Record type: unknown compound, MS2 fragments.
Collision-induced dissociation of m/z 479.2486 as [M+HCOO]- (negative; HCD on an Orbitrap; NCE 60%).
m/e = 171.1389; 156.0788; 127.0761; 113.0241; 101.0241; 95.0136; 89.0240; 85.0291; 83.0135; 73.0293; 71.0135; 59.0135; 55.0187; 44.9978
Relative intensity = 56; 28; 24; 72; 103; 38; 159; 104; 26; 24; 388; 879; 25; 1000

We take [M+HCOO]-, so the intact neutral weighs 479.2486 - 44.9982 = 434.2504 Da.
Formula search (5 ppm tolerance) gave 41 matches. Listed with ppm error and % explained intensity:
C18H30N10O3 +0.4 ppm, 100%
C21H38O9 -2.7 ppm, 100%
C25H38O4S +3.0 ppm, 100%
C17H34N6O7 +3.5 ppm, 100%
Tied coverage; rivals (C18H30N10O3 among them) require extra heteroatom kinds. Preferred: C21H38O9, -2.7 ppm, RDBE 3.
My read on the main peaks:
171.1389 C10H19O2-, loss of C12H20O9
113.0241 C5H5O3-, loss of C17H34O8; hexuronic-acid or hexose ring fragment
101.0241 C4H5O3-, loss of C18H34O8
95.0136 C5H3O2-, loss of C17H36O9
89.0240 C3H5O3-, loss of C19H34O8
85.0291 C4H5O2-, loss of C18H34O9
71.0135 C3H3O2-, loss of C19H36O9
59.0135 C2H3O2-, loss of C20H36O9; acetate or sugar cross-ring ion
44.9978 CHO2-, loss of C21H38O9
Formula C21H38O9 - structure CC1(C)C(=O)C(O)(CCC(C)C)C(O)C(C)(C)C1OC1OC(CO)C(O)C(O)C1O.
To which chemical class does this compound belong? Lipids and lipid-like molecules / Prenol lipids
